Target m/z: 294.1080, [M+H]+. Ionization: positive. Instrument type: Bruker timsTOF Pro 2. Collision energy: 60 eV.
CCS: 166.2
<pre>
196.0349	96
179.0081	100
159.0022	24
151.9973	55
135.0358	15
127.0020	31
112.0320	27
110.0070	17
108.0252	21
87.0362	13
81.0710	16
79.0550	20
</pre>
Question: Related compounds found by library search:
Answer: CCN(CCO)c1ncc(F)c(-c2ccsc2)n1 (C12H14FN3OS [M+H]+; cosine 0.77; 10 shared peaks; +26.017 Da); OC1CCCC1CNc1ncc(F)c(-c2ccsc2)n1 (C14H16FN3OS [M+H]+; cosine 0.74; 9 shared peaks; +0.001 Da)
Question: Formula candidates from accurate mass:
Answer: C11H17F2N3O2S (-0.8 ppm), C14H16FN3OS (+3.1 ppm), C12H18F2NO3P (+5.1 ppm); 36 CHNOPSFCl formulas within 10 ppm
Question: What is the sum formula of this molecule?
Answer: C14H16FN3OS
Question: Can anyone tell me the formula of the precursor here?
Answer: C14H17FN3OS+
Question: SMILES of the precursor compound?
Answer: c1cscc1-c1nc(NC2CCC(CO)C2)ncc1F
Question: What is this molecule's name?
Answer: [(1R,3S)-3-{[5-fluoro-4-(thiophen-3-yl)pyrimidin-2-yl]amino}cyclopentyl]methanol
